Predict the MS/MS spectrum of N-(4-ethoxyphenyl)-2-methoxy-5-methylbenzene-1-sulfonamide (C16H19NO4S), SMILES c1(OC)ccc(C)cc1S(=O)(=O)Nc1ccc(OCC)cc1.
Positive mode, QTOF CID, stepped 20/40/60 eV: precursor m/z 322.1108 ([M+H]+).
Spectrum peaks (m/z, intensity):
mz,intensity,formula
80.0495,17,C5H6N+
96.0442,30,
108.0443,100,C6H6NO+
109.0524,67,C6H7NO+
124.0390,23,
136.0762,83,C8H10NO+
137.0838,90,C8H11NO+
152.0710,66,
Ion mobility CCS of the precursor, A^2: 174.6
